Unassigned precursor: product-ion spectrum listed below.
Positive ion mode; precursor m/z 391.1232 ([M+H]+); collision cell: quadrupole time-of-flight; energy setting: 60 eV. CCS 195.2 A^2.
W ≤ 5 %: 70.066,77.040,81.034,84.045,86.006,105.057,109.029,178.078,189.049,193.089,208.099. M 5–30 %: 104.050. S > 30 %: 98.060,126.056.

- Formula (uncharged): C21H18N4O2S
- Give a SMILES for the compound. O=C1CCC(=O)N1CCSc1nnc(-c2ccccc2)c(-c2ccccc2)n1
- Compound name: 1-{2-[(5,6-diphenyl-1,2,4-triazin-3-yl)sulfanyl]ethyl}pyrrolidine-2,5-dione
